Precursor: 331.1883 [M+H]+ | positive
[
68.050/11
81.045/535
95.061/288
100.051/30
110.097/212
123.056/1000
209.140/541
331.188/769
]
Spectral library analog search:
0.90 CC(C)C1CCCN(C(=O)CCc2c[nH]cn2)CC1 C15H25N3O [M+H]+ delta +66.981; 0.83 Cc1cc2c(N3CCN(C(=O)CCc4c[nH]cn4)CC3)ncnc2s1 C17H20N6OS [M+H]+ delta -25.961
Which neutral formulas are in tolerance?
C16H22N6O2 (+1.8 ppm), C15H26N2O6 (+5.9 ppm), C14H21F3N6 (+9.2 ppm); 38 CHNOPSFCl formulas within 10 ppm
Neutral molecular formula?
C16H22N6O2
Which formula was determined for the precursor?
C16H23N6O2+
Neutral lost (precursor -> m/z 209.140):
C6H6N2O
So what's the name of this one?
3-{3-cyclopropyl-1-[3-(1H-imidazol-4-yl)propanoyl]pyrrolidin-2-yl}-4-methyl-4,5-dihydro-1H-1,2,4-triazol-5-one
Can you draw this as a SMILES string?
Cn1c(C2C(C3CC3)CCN2C(=O)CCc2c[nH]cn2)n[nH]c1=O
MS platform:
Bruker timsTOF Pro 2
CE:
20/40/60 eV combined
CCS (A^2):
180.8
